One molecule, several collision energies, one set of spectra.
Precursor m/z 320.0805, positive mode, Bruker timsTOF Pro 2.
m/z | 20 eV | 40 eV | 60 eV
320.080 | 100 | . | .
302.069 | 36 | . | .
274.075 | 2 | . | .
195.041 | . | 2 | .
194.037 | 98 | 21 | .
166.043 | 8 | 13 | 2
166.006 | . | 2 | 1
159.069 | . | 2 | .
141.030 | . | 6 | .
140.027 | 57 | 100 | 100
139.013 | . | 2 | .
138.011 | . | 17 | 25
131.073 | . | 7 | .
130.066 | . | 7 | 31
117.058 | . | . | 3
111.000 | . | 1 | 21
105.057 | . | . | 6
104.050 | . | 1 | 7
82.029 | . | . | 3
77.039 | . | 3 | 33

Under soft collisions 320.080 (C15H15ClN3O3+) leads; under hard collisions 140.027 (C7H7ClN+) leads.
1. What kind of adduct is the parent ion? [M+H]+
2. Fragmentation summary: 302.069 C15H13ClN3O2+, 194.037 C10H9ClNO+, 166.043 C9H9ClN+, 140.027 C7H7ClN+, 138.011 C7H5ClN+, 130.066 C9H8N+, 111.000 C6H4Cl+, 77.039 C6H5+
3. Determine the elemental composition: C15H14ClN3O3
4. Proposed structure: c1(Cl)ccccc1N1CCC(NC(=O)c2cc(C)no2)C1=O
